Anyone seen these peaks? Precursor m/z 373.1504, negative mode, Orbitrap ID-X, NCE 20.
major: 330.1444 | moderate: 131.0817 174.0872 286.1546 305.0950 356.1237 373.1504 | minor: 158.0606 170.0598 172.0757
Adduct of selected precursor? [M-H]-. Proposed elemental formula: C18H22N4O5. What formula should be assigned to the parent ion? C18H21N4O5-. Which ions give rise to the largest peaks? 356.1237 C18H18N3O5-; 330.1444 C17H20N3O4-; 286.1546 C16H20N3O2-; 174.0872 C6H12N3O3-; 172.0757 C11H10NO-; 131.0817 C5H11N2O2-. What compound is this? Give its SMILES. CC(=O)c1cn(CC(=O)NC(CCCNC(N)=O)C(=O)O)c2ccccc12.
